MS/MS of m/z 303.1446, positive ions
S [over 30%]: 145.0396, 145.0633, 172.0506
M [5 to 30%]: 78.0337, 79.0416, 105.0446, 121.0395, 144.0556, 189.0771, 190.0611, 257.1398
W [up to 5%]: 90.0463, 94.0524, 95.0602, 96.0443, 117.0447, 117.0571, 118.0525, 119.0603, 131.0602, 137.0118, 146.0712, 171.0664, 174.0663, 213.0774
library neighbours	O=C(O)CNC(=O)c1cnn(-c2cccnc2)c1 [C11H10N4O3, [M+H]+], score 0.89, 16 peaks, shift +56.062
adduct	[M+H]+
candidate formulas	C15H26O2S2 (-0.3 ppm), C15H18N4O3 (-1.9 ppm), C7H20ClFN8O2 (-2.8 ppm), C8H24ClN6O2P (-4.5 ppm), C10H21F3N4OS (-4.9 ppm); 17 CHNOPSFCl formulas within 5 ppm
formula	C15H18N4O3
smiles	CCC(C)C(NC(=O)c1cnn(-c2cccnc2)c1)C(=O)O
instrument	Orbitrap ID-X
collision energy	60% (normalized)
